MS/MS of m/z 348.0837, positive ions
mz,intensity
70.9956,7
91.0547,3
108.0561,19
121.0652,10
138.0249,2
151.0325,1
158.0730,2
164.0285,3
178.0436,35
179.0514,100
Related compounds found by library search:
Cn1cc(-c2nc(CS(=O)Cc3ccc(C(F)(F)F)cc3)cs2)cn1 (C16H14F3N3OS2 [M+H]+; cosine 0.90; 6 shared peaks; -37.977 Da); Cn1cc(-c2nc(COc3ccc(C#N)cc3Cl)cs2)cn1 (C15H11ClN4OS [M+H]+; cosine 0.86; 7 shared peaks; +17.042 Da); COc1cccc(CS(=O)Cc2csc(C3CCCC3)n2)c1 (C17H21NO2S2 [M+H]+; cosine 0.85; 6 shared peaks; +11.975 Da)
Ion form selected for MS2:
[M+H]+
What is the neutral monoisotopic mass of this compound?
347.0762
Deduce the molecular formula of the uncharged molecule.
C16H17N3O2S2
Which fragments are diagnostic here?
91.0547 = benzyl/tropylium
Predicted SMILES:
COc1cccc(CS(=O)Cc2csc(-c3cnn(C)c3)n2)c1
Proposed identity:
4-{[(3-methoxyphenyl)methanesulfinyl]methyl}-2-(1-methyl-1H-pyrazol-4-yl)-1,3-thiazole
Which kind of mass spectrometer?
Bruker timsTOF Pro 2
Energy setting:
40 eV
CCS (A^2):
171.8
